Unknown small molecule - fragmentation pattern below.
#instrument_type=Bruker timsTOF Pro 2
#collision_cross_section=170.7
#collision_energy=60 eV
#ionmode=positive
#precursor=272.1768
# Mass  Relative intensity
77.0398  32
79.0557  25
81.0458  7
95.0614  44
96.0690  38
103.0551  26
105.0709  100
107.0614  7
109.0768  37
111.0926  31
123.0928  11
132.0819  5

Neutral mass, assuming [M+H]+: 272.1768 - 1.0073 = 271.1695 Da.
Accurate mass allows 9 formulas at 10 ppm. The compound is C16H21N3O (+3.9 ppm, 8 rings plus double bonds).
Main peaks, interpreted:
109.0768 C6H9N2+, loss of C10H13NO
105.0709 C8H9+, loss of C8H13N3O
96.0690 C5H8N2+, loss of C11H14NO
95.0614 C5H7N2+, loss of C11H15NO
77.0398 C6H5+, loss of C10H17N3O; phenyl
Here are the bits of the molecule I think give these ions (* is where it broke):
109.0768 *n1ccnc1C(C)C
105.0709 *Cc1cccc(C)c1
77.0398 *c1cccc(*)c1
Correct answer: Cc1cccc(CNC(=O)Cn2ccnc2C(C)C)c1 with formula C16H21N3O
